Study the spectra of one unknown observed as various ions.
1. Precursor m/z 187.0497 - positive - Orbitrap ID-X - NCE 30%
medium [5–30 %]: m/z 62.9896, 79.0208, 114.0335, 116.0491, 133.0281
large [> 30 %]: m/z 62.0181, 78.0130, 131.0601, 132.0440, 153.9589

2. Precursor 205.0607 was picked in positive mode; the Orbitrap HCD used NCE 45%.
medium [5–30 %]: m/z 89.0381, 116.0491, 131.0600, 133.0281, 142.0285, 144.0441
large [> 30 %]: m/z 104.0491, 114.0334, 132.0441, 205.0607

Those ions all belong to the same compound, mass 204.0530 from 187.0497 as [M+H-H2O]+, 204.0534 from 205.0607 as [M+H]+.
Q: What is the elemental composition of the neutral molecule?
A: C10H8N2O3
Q: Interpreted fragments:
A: from the [M+H]+ precursor, 132.0441 C8H6NO+, 131.0600 C8H7N2+, 116.0491 C8H6N+, 114.0334 C8H4N+, 104.0491 C7H6N+
Q: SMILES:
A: c1cccc(C2C(=O)NN=C2C(=O)O)c1
